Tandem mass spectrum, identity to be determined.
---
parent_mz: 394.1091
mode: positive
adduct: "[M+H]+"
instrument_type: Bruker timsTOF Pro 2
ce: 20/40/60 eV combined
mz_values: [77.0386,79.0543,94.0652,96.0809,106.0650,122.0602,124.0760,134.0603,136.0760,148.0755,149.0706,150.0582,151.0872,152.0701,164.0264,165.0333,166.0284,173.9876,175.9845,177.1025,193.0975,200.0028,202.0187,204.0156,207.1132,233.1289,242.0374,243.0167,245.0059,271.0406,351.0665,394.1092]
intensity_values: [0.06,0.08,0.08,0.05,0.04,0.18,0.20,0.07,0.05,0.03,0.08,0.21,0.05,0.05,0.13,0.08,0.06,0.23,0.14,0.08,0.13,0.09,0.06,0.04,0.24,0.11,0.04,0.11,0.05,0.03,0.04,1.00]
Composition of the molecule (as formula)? C19H21Cl2N3O2. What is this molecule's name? 3-[4-(3,4-dichlorophenyl)-1,4-diazepane-1-carbonyl]-4,5,6,7-tetrahydro-1,2-benzoxazole. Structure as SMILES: O=C(c1noc2c1CCCC2)N1CCCN(c2ccc(Cl)c(Cl)c2)CC1.
